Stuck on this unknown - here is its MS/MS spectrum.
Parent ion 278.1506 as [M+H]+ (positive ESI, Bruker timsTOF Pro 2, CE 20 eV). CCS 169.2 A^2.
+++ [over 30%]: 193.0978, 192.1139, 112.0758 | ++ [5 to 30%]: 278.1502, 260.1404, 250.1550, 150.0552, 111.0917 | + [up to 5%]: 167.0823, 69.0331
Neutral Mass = 277.1426
Formula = C14H19N3O3
Rdbe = 7
Smiles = C(=O)(c1coc(CC2CC2)n1)N1CCNC(=O)C1(C)C
